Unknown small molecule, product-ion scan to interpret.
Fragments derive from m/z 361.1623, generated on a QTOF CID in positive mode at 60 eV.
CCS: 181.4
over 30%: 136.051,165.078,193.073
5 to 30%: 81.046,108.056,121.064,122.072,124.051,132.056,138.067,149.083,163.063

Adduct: [M+H]+
Formula: C16H20N6O4
Smiles: Cn1cnc2c1c(=O)n(CC(=O)NC1CCN(C3CC3)C1=O)c(=O)n2C
